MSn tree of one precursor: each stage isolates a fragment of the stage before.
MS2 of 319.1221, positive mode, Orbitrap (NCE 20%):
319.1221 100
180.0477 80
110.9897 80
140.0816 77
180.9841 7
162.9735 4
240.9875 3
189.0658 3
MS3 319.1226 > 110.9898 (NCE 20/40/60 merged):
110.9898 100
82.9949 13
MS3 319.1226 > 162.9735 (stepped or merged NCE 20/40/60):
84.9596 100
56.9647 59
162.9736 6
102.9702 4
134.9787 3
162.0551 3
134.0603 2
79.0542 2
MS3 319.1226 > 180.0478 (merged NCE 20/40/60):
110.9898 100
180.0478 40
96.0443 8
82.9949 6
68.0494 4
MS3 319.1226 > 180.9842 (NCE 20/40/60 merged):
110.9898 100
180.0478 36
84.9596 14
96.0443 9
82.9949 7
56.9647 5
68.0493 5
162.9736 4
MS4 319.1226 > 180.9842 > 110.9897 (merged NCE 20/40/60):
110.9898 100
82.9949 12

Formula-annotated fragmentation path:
C15H19N4O2S+ -(C10H16N4O)-> C5H3OS+
C15H19N4O2S+ -(C6H9N3O)-> C9H10NOS+
- which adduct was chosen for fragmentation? [M+H]+
- Best-fit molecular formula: C15H18N4O2S
- Annotated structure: O(c1cncc(N(C)C)n1)C1CCN(C(=O)c2cccs2)C1
